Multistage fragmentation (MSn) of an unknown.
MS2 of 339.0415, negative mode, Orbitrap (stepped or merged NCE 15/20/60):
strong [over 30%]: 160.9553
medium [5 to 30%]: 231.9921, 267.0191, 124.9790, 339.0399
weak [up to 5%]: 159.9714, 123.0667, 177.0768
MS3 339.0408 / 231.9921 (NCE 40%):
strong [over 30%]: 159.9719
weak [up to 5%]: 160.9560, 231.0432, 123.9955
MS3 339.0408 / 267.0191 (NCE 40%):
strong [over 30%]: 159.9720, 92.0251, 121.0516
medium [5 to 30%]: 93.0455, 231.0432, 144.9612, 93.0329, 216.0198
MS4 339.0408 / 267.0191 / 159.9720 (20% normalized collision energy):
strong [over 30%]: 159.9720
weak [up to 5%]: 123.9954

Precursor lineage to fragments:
C14H13Cl2N4O2-, minus C3H4O2 gives C11H9Cl2N4-
PRECURSOR_TYPE: [M-H]-
Formula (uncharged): C14H14Cl2N4O2
SMILES: CC(Oc1cc(Cl)ccc1Cl)C(=O)NN=Cc1ccnn1C
Best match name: 2-(2,5-dichlorophenoxy)-N'-[(E)-(1-methyl-1H-pyrazol-5-yl)methylidene]propanehydrazide
